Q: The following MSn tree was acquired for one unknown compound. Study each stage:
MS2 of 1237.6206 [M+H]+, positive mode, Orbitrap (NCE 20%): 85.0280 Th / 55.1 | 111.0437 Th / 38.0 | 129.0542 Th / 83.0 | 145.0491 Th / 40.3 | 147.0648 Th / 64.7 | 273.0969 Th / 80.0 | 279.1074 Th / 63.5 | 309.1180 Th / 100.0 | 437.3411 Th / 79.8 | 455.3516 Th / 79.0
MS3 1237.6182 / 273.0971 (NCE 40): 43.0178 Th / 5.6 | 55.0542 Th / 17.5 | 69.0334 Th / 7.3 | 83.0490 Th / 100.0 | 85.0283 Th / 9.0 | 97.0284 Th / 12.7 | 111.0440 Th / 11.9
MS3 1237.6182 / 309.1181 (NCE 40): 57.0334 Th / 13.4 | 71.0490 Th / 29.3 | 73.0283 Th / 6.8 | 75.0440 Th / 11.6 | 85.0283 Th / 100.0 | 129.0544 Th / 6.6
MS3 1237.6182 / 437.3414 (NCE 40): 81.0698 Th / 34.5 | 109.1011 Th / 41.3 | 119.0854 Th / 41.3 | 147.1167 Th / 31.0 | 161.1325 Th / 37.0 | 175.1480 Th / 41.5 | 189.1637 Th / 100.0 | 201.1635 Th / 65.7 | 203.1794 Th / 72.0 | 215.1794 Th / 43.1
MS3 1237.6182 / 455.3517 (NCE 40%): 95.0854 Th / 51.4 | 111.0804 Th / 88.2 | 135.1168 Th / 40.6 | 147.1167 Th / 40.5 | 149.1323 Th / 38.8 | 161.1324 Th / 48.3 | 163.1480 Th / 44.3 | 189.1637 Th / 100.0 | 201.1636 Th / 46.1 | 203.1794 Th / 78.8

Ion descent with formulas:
C59H97O27+, minus C47H80O20 gives C12H17O7+
C59H97O27+, minus C47H76O18 gives C12H21O9+
{"formula": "C59H96O27", "class": "Lipids and lipid-like molecules > Prenol lipids", "smiles": "CC1OC(OC2C(OC3CCC4(C)C(CCC5(C)C4CC=C4C6CC(C)(C)CCC6(C(=O)OC6OC(COC7OC(CO)C(O)C(O)C7O)C(O)C(O)C6O)CCC45C)C3(C)CO)OCC(O)C2O)C(O)C(OC2OC(CO)C(O)C(O)C2O)C1O", "name": "Macranthoidin A", "main_family": "Caprifoliaceae"}
